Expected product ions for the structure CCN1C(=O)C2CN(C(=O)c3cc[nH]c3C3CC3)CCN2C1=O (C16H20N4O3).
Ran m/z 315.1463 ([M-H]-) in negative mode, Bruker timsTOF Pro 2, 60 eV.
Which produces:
Product m/z  norm. int.
    97.0040        0.04
   106.0665        0.58
   111.0197        0.02
   126.0439        0.23
   127.0517        1.00
   130.0537        0.05
   131.0616        0.37
   139.0516        0.63
   145.0776        0.06
Ion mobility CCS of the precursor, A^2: 178.2
